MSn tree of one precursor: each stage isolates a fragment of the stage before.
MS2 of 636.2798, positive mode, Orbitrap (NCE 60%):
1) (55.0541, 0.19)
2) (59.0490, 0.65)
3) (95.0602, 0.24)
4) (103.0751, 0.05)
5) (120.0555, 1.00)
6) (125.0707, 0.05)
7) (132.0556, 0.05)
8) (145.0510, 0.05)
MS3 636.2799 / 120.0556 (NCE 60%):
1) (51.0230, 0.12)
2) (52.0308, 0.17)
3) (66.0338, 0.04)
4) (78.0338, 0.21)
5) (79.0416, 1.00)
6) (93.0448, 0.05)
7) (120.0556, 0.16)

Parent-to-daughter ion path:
C30H43ClN5O8+, minus C24H37ClN2O8 gives C6H6N3+
Adduct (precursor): [M]+. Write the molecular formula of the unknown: C30H43ClN5O8+. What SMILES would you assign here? c1c[n+](COC(=O)OCCOCCOCCOCCOC)ccc1NC(=NCCCCCCOc1ccc(Cl)cc1)NC#N. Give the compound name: Teglarinad.
